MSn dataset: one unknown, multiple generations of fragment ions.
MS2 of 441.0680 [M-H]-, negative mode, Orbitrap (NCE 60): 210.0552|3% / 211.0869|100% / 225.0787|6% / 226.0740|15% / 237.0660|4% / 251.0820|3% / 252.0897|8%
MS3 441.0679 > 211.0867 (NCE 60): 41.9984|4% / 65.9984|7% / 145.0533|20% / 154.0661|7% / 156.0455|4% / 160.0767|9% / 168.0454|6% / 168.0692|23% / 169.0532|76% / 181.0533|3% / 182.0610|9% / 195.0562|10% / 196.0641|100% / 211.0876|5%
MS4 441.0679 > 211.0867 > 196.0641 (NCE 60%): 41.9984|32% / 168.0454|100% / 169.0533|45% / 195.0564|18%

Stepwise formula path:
C22H18ClN2O4S- -(C9H7ClO3S)-> C13H11N2O- -(CH3)-> C12H8N2O-
{"formula": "C22H19ClN2O4S", "smiles": "c1cc(C)cc2c1Oc1ccc(NS(=O)(=O)Cc3ccccc3Cl)cc1C(=O)N2C"}
